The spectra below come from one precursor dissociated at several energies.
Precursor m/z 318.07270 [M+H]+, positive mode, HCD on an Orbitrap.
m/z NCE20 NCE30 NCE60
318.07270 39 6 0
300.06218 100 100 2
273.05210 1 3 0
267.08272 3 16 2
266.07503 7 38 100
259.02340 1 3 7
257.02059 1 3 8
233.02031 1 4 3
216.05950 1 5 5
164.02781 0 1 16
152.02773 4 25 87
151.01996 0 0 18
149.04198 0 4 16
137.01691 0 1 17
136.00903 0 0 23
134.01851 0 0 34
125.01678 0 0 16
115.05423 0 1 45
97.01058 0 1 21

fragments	300.06218 C15H14N3S2+, 164.02781 C7H6N3S+, 152.02773 C6H6N3S+, 151.01996 C6H5N3S+, 149.04198 C9H9S+, 137.01691 C6H5N2S+, 136.00903 C6H4N2S+, 134.01851 C8H6S+
formula	C15H15N3OS2
smiles	OC(CNc1nc2cnccc2s1)(c1cccs1)C1CC1
